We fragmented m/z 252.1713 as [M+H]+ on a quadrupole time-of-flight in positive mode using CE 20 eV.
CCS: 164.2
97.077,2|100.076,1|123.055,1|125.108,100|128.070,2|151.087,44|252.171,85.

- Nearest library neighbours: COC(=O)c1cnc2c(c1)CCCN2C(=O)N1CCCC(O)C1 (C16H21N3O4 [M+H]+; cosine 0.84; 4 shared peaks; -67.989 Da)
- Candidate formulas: C10H22FN3O3 (-2.0 ppm), C13H21N3O2 (+2.6 ppm), C12H26ClNO2 (-4.7 ppm), C8H22ClN7 (+6.0 ppm); 5 CHNOPSFCl formulas within 10 ppm
- Elemental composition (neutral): C13H21N3O2
- What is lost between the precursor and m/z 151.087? C5H11NO
- functional_groups: amide; pyrazole
- Deduced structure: CCn1nc(C)c(C(=O)NCC2CCCO2)c1C
